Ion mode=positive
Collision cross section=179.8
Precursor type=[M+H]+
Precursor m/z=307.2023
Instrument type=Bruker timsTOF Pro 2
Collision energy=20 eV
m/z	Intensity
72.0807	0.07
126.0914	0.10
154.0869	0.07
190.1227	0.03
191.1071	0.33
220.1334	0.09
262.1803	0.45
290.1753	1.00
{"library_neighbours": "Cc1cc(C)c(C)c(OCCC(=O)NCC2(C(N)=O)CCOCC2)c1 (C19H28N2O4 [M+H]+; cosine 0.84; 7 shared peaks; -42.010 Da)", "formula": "C17H26N2O3", "groups": "amide, benzene ring", "smiles": "Cc1cc(C)cc(OCCC(=O)NCC(C)(C)C(N)=O)c1C"}
